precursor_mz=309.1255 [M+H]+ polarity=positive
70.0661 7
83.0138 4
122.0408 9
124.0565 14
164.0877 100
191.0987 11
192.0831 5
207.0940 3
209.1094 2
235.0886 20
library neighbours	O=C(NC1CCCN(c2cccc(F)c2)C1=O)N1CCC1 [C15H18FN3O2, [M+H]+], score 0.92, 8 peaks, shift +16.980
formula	C15H17FN2O4
fragments	235.0886 C12H12FN2O2+; 191.0987 C11H12FN2+; 164.0877 C10H11FN+; 124.0565 C7H7FN+; 122.0408 C7H5FN+
smiles	CC(C(=O)O)C(=O)NC1CCCN(c2ccccc2F)C1=O
instrument	Bruker timsTOF Pro 2
collision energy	40 eV
